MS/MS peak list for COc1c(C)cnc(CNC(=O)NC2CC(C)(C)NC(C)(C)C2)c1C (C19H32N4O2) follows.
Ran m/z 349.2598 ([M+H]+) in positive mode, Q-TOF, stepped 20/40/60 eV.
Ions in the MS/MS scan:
dominant [>30%]: [193.098 [C10H13N2O2+] / 150.092 [C9H12NO+] / 167.119 [C9H15N2O+] / 120.082 [C8H10N+] / 183.150 [C10H19N2O+]]
intermediate [5-30%]: [349.262 [C19H33N4O2+] / 93.070 [C7H9+] / 77.039]
minor [<5%]: [157.171 [C9H21N2+] / 91.055 [C7H7+] / 110.061 [C6H8NO+] / 123.118 [C9H15+]]
Ion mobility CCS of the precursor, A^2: 189.5
